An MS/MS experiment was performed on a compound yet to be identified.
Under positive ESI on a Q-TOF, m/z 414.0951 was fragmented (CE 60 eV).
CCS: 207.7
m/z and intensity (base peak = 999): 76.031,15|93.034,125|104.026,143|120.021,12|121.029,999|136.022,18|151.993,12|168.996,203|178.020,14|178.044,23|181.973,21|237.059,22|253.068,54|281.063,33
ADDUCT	[M+H]+
FORMULA	C20H19N3O3S2
SMILES	O=C(Nc1nc(-c2ccccc2)ns1)c1ccc(S(=O)(=O)C2CCCC2)cc1
